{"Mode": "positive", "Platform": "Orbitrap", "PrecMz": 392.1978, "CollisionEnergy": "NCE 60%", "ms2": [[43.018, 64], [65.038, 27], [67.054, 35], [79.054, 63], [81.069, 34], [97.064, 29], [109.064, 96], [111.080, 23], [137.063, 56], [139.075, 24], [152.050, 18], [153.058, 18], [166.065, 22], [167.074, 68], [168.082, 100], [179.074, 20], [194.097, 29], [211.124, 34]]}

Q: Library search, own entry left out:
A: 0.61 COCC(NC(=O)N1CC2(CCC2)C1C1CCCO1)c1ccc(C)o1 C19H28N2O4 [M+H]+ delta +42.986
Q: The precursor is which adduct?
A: [M+H]+
Q: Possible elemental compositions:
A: C18H28F3N3OS (0.0 ppm), C20H26FN3O4 (-0.5 ppm), C21H27F2N3S (+2.9 ppm), C15H29N5O5S (+4.0 ppm), C16H33F3NO2PS (-4.2 ppm); 40 CHNOPSFCl formulas within 5 ppm
Q: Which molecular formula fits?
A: C20H26FN3O4
Q: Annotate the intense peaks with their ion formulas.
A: 168.082 C9H11FNO+; 167.074 C9H10FNO+; 109.064 C7H9O+
Q: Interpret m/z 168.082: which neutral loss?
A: C11H16N2O3
Q: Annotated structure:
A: COCC(NC(=O)N1CCN(c2ccc(F)c(OC)c2)CC1)c1ccc(C)o1
